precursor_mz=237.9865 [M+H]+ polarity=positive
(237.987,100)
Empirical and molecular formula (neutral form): C10H8BrNO. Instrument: Orbitrap ID-X. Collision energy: NCE 20.
